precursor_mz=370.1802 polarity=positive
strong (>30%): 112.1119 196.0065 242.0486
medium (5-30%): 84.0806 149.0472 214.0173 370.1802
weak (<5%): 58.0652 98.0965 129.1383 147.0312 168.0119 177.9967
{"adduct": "[M+H]+", "neutral_mass": "369.1722", "formula": "C17H27N3O4S", "fragments": "242.0486 C10H12NO4S+; 214.0173 C8H8NO4S+; 196.0065 C8H6NO3S+; 168.0119 C7H6NO2S+; 149.0472 C8H7NO2+; 112.1119 C7H14N+; 84.0806 C5H10N+", "groups": "amide, sulfone, methoxy, tertiary amine, aniline nitrogen, benzene ring, pyrrolidine", "smiles": "CCN1CCCC1CNC(=O)c1cc(S(=O)(=O)CC)c(N)cc1OC", "name": "amisulpride", "instrument": "Orbitrap ID-X", "collision_energy": "NCE 20/45/60 merged"}
